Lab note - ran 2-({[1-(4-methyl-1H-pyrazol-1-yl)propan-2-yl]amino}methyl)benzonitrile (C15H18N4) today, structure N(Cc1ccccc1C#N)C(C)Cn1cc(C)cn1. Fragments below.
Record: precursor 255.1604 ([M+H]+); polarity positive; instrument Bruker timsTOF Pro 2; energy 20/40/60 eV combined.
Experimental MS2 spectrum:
intense (>30%):
116.0497 173.1078 255.1608
moderate (5-30%):
89.0387 95.0606 118.0640 123.0918 129.0700 133.0763
faint (<5%):
157.0770
Collision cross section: 157.6
